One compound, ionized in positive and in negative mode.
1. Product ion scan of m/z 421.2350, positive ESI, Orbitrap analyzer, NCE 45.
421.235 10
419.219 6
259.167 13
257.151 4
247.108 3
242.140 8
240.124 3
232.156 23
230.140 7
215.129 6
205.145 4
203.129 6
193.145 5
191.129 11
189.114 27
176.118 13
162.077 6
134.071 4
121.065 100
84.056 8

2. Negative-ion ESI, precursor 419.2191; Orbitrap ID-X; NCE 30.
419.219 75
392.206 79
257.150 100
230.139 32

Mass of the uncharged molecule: 420.2277 from 421.2350 as [M+H]+, 420.2264 from 419.2191 as [M-H]-.
- Neutral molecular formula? C23H28N6O2
- Which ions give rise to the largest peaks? from the [M-H]- precursor, 392.206 C22H26N5O2-, 257.150 C13H17N6-, 230.139 C12H16N5-
- Structure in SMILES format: COc1ccc(CCC(=O)Nc2cnn(-c3ncncc3N3CCC(C)CC3)c2)cc1
- Proper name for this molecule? 3-(4-METHOXYPHENYL)-N-{1-[5-(4-METHYLPIPERIDIN-1-YL)PYRIMIDIN-4-YL]-1H-PYRAZOL-4-YL}PROPANAMIDE
